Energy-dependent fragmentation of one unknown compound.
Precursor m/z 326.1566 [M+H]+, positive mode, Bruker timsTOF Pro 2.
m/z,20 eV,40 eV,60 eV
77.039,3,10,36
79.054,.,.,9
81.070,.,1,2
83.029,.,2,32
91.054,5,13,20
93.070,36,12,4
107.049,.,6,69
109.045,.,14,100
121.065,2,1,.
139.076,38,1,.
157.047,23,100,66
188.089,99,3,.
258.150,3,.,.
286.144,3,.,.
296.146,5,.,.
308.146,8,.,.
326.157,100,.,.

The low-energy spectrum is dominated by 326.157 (C17H22F2NO3+), the high-energy spectrum by 109.045 (C7H6F+).
fragments	188.089 C9H12F2NO+, 157.047 C8H7F2O+, 109.045 C7H6F+, 107.049 C7H7O+, 93.070 C7H9+, 91.054 C7H7+, 77.039 C6H5+
formula	C17H21F2NO3
smiles	CN(Cc1cccc(OC(F)F)c1)C(=O)C1CC12CCOCC2
